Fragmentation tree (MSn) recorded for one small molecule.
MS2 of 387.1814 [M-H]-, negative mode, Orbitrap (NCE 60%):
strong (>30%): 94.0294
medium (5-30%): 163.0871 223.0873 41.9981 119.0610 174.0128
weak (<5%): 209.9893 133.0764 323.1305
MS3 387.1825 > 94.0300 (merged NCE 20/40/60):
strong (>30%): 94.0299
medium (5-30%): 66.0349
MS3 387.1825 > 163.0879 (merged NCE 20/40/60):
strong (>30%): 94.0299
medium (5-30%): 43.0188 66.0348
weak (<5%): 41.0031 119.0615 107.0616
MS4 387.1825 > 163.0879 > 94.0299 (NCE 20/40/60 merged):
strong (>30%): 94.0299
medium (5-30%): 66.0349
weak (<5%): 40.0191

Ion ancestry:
C23H23N4O2- -(C14H12N2O)-> C9H11N2O-
1. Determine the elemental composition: C23H24N4O2
2. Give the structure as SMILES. Cc1ccc(Cc2ccccn2)cc1NC(=O)c1cncc(N2CCOCC2)c1
